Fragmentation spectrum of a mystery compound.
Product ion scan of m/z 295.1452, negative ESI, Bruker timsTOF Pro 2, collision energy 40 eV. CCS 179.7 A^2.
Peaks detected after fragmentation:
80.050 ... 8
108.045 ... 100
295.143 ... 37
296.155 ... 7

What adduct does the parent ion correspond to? [M-H]-. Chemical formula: C18H20N2O2. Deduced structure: Cc1cc(C(=O)N2Cc3ccccc3C(C)(C)C2)cc(O)n1. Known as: 4-(4,4-dimethyl-1,2,3,4-tetrahydroisoquinoline-2-carbonyl)-6-methylpyridin-2-ol.
